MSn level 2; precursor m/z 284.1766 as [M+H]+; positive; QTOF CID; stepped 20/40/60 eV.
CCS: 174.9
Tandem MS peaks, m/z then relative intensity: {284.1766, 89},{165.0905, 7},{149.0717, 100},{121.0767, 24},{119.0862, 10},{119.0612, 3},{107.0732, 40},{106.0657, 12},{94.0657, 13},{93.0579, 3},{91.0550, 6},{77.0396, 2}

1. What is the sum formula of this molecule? C17H21N3O
2. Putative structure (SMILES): CCc1ccc(CNC(=O)NCc2ccncc2C)cc1
